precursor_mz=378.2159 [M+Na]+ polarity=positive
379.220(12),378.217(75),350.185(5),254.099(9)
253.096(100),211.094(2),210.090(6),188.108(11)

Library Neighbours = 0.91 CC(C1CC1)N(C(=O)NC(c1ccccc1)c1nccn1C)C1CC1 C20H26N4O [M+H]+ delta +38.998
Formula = C21H29N3O2
Fragments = 350.185 C19H25N3NaO2+, 253.096 C13H14N2NaO2+, 210.090 C12H13NNaO+, 188.108 C12H14NO+
Smiles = O=C1CCCN1CC(NC(=O)N1CCC2(CCC2)CC1)c1ccccc1
Instrument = Bruker timsTOF Pro 2
Collision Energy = 40 eV
Ccs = 200.7
